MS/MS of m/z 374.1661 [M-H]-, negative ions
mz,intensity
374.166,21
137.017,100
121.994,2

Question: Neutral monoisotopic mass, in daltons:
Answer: 375.1729
Question: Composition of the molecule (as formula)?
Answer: C18H25N5O2S
Question: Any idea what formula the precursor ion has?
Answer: C18H24N5O2S-
Question: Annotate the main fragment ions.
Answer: 137.017 C6H5N2S-
Question: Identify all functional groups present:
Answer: amide, tertiary amine, piperidine, pyrrolidine, imidazole, thiazole
Question: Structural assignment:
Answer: Cc1cn2cc(C(=O)NC3CC4CCC(C3)N4CC(=O)N(C)C)sc2n1
Question: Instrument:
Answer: Bruker timsTOF Pro 2
Question: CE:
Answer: 20 eV
Question: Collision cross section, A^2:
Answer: 197.8
